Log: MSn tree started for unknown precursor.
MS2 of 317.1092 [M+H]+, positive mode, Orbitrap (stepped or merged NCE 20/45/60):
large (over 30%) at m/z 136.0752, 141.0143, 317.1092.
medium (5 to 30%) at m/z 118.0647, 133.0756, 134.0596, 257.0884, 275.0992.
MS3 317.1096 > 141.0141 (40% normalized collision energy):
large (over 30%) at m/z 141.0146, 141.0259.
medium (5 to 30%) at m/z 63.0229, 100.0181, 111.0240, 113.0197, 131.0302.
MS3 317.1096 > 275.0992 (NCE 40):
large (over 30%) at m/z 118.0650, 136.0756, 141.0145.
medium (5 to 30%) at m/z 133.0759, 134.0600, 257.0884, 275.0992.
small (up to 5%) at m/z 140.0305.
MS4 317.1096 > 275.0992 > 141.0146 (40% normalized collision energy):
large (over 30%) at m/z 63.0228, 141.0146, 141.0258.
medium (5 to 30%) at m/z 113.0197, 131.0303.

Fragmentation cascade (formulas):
C17H15F2N2O2+ -(C10H12N2O)-> C7H3F2O+
C17H15F2N2O2+ -(C2H2O)-> C15H13F2N2O+ -(C8H10N2)-> C7H3F2O+
Question: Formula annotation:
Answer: C17H14F2N2O2
Question: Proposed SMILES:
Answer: CC(=O)N1CCc2ccc(NC(=O)c3c(F)cccc3F)cc21
